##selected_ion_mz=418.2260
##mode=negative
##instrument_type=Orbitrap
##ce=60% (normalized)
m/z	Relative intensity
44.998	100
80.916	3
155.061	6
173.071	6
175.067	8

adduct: [M+HCOO]-
formula: C20H28FN5O
smiles: CCCN1CCC(CNC(=O)NCc2ccc(-n3ccnc3C)c(F)c2)C1
